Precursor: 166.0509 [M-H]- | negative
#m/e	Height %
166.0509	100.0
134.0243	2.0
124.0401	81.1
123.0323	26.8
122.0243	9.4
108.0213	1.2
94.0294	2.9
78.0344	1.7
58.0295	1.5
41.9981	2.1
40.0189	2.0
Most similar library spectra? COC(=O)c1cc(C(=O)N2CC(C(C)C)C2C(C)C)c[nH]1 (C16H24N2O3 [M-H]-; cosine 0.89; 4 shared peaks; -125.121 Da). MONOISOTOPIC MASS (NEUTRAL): 167.0582. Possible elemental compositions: C8H9NO3 (-0.4 ppm), C6H11F2NS (+0.9 ppm). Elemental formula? C8H9NO3. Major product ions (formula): 124.0401 C6H6NO2-, 123.0323 C6H5NO2-, 122.0243 C6H4NO2-. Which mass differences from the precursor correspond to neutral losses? C2H2O (ketene) to 124.0401. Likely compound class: Benzenoids > Benzene and substituted derivatives > Anilides. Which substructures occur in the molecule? amide, phenol, benzene ring. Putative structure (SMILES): CC(=O)Nc1ccc(O)c(O)c1. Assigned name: 3-Hydroxyacetaminophen. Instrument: Orbitrap ID-X. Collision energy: stepped or merged NCE 20/30/60.
